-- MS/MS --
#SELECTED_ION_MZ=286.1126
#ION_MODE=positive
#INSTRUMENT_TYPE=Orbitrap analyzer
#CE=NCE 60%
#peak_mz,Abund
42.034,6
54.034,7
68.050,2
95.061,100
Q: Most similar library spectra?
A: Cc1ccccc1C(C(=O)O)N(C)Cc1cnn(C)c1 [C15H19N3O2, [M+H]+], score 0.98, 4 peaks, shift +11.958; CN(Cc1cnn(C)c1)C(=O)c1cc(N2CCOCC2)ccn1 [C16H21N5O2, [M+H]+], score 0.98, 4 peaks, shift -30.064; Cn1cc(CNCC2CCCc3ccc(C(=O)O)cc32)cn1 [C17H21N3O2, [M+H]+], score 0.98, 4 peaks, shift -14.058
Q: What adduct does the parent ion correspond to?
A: [M+H-H2O]+
Q: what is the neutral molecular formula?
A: C14H17N5OS
Q: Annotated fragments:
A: 95.061 C5H7N2+
Q: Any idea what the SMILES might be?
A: c1(C(C)(O)Cc2cn(Cc3cnn(C)c3)nn2)cccs1
